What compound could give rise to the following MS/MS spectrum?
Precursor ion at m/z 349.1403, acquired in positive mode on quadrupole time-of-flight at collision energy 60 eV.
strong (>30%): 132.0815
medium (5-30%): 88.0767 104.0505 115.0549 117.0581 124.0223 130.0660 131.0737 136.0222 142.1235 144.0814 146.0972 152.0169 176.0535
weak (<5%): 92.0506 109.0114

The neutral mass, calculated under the [M+H]+ assumption, is 349.1403 - 1.0073 = 348.1330 Da.
Formula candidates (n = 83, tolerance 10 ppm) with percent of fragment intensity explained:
C18H24N2OS2 +0.1 ppm, 100%
C10H20N8O4S +0.6 ppm, 100%
C15H22F2N2O3S +3.2 ppm, 100%
The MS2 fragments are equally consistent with C15H22F2N2O3S and with C18H24N2OS2; C15H22F2N2O3S is the formula (+3.2 ppm, RDBE 5).
Here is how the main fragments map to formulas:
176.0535 C7H11FNOS+, loss of C8H12FNO2
152.0169 C7H6NOS+, loss of C8H17F2NO2
142.1235 C8H16NO+, loss of C7H7F2NO2S
88.0767 C4H10NO+, loss of C11H13F2NO2S
Possible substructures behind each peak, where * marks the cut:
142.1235 *CC(C)(C)N1CCOCC1
88.0767 *N1CCOCC1
Output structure CC(C)(CNc1ccccc1S(=O)(=O)C(F)F)N1CCOCC1, formula C15H22F2N2O3S.
